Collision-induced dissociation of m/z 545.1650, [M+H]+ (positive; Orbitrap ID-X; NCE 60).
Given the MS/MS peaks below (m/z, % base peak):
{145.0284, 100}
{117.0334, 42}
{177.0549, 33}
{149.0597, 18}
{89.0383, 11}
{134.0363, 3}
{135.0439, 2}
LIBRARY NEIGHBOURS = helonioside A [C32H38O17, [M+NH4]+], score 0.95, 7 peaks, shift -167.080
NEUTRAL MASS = 544.1581
FORMULA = C27H28O12
FRAGMENTS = 177.0549 C10H9O3+; 149.0597 C9H9O2+; 145.0284 C9H5O2+; 117.0334 C8H5O+; 89.0383 C7H5+
CLASS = Organic oxygen compounds > Organooxygen compounds > Alcohols and polyols
NP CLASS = Shikimates and Phenylpropanoids; Phenylpropanoids (C6-C3); Cinnamic acids and derivatives
SMILES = COc1cc(C=CC(=O)OC2CC(O)(C(=O)O)CC(O)C2OC(=O)C=Cc2ccc(O)c(OC)c2)ccc1O
NAME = 4,5-Diferuloylquinic acid
MAIN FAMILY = Asteraceae
